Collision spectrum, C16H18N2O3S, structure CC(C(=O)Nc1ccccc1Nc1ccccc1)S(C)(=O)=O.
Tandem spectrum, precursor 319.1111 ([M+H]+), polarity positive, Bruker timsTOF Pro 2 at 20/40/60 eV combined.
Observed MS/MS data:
183.092 27 C12H11N2+
184.100 34
185.107 25 C12H13N2+
211.090 43
221.108 40 C15H13N2+
222.115 40
240.126 36 C15H16N2O+
319.112 100 C16H19N2O3S+
Collision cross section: 170.2
